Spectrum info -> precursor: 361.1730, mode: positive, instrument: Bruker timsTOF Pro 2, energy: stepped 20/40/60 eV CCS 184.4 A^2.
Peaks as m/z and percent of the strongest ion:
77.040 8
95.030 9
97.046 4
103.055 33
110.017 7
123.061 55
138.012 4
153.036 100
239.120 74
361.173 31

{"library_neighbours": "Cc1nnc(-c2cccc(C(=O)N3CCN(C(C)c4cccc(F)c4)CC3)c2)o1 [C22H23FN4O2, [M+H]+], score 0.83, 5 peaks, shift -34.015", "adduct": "[M+H]+", "candidate_formulas": "C20H22F2N2O2 (+2.2 ppm), C10H29ClN8S2 (+3.4 ppm), C18H30FO2PS (-8.6 ppm); 69 CHNOPSFCl formulas within 10 ppm", "formula": "C20H22F2N2O2", "groups": "amide, methoxy, tertiary amine, benzene ring, piperazine, aryl fluoride", "smiles": "COc1ccc(F)cc1C(=O)N1CCN(C(C)c2cccc(F)c2)CC1", "name": "1-(5-fluoro-2-methoxybenzoyl)-4-[1-(3-fluorophenyl)ethyl]piperazine"}
